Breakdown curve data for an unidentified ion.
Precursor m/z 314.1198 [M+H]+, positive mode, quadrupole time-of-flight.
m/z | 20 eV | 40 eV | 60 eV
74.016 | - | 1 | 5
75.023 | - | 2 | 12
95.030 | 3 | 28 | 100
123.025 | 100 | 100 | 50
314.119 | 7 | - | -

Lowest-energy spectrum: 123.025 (C7H4FO+) on top. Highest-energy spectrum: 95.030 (C6H4F+) on top.
1. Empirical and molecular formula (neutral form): C18H16FNO3
2. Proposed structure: COC(=O)C1CCN(C(=O)c2ccc(F)cc2)c2ccccc21
